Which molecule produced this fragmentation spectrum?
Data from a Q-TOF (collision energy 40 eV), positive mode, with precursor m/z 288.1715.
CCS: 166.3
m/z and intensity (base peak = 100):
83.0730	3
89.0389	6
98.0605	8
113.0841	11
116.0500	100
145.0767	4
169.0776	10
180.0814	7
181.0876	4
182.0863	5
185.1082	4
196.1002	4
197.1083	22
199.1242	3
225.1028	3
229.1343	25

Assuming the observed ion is [M+H]+, M is 288.1715 - 1.0073 = 287.1642 Da.
Filtering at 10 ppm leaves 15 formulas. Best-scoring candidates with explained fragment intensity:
C7H23FN7O2P +2.6 ppm, 42%
C16H21N3O2 +2.9 ppm, 87%
C9H18FN9O +8.3 ppm, 51%
Fragment-based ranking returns C16H21N3O2; error = +2.9 ppm, RDBE = 8.
My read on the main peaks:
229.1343 C14H17N2O+, loss of C2H5NO
197.1083 C13H13N2+, loss of C3H9NO2
182.0863 C12H10N2+, loss of C4H12NO2
180.0814 C13H10N+, loss of C3H12N2O2
169.0776 C11H9N2+, loss of C5H13NO2
116.0500 C8H6N+, loss of C8H16N2O2
113.0841 C6H11NO+, loss of C10H11N2O
98.0605 C5H8NO+, loss of C11H14N2O
89.0389 C7H5+, loss of C9H17N3O2
The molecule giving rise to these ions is CNC(=O)C1(COC)CCCN1Cc1ccccc1C#N (C16H21N3O2).
